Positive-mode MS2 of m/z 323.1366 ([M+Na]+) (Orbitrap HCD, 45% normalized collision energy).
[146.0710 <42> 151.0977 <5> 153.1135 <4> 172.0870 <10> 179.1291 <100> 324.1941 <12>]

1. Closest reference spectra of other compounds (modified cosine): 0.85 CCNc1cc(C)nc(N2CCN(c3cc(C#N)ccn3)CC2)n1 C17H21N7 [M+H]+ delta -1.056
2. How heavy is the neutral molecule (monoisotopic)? 300.1474
3. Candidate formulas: C17H20N2O3 (0.0 ppm), C10H26ClN4O2P (-2.7 ppm), C12H21ClN6O (+2.8 ppm); 15 CHNOPSFCl formulas within 5 ppm
4. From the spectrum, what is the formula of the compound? C17H20N2O3
5. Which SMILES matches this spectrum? CCN(CC)C(=O)c1cccnc1Oc1ccccc1OC
6. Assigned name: N,N-diethyl-2-(2-methoxyphenoxy)nicotinamide
